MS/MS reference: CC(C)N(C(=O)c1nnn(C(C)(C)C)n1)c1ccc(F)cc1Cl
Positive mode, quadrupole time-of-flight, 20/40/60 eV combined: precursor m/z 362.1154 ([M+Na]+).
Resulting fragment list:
mz[362.1155]=999,mz[306.0538]=910,mz[278.0477]=420,mz[208.0291]=77,mz[243.0764]=41,mz[249.0325]=36,mz[233.0758]=31
CCS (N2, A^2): 184.5
